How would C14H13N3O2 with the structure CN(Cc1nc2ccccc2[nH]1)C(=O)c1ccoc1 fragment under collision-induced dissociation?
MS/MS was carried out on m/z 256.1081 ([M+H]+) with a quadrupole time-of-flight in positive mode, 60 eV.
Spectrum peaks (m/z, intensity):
strong (>30%): 95.013 131.061 104.050 77.039
weak (<5%): 105.045 90.034
